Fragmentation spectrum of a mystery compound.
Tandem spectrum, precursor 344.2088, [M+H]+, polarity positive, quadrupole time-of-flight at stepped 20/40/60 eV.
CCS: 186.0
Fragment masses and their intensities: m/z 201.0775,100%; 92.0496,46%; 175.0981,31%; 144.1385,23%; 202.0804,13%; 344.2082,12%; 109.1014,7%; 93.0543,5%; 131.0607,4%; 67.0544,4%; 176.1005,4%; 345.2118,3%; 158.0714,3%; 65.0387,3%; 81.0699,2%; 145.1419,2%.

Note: [M+H]+ assumed; M = 344.2088 - 1.0073 = 343.2015 Da.
Elemental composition C18H25N5O2 (+2.0 ppm, RDBE 9), picked from 29 formulas within 10 ppm.
Fragment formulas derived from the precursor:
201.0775 C10H9N4O+, loss of C8H17NO
175.0981 C9H11N4+, loss of C9H15NO2
144.1385 C8H18NO+, loss of C10H8N4O
109.1014 C8H13+, loss of C10H13N5O2
92.0496 C6H6N+, loss of C12H20N4O2
Annotated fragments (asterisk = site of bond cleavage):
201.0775 *C(=O)Nc1ccn(Cc2ccccn2)n1
175.0981 *Nc1ccn(Cc2ccccn2)n1
144.1385 *NCC1(CCO)CCCC1
109.1014 *CCC1(C*)CCCC1
Annotation: O=C(NCC1(CCO)CCCC1)Nc1ccn(Cc2ccccn2)n1, C18H25N5O2
